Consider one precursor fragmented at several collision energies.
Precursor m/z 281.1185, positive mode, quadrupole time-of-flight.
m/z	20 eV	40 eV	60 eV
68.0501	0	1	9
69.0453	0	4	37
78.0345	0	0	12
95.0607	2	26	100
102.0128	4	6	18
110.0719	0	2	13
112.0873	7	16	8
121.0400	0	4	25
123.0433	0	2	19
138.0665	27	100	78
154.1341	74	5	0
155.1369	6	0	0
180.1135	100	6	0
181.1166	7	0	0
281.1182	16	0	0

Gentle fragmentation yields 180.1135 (C9H14N3O+) as the main ion, while stronger fragmentation makes 95.0607 (C5H7N2+) the main ion.
{"adduct": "[M+H]+", "formula": "C11H16N6OS", "smiles": "Cc1nn(C(C)C)c(C)c1NC(=O)Nc1nncs1"}
